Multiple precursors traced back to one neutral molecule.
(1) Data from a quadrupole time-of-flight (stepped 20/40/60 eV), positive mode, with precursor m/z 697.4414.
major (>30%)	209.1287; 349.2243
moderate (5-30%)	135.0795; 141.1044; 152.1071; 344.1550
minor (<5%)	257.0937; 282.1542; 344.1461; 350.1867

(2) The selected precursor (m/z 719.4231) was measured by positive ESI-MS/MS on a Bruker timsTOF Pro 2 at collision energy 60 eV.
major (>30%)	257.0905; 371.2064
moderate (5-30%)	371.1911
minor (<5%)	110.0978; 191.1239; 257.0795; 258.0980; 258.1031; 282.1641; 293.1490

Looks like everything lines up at 348.2171 from 697.4414 as [2M+H]+, 348.2169 from 719.4231 as [2M+Na]+ neutral.
{"formula": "C18H28N4O3", "fragments": "from the [2M+H]+ precursor, 349.2243 C18H29N4O3+; 209.1287 C11H17N2O2+; 152.1071 C9H14NO+; 135.0795 C9H11O+", "smiles": "COc1ccccc1CCNC(=O)CNC(=O)NC1CCC(N)CC1"}
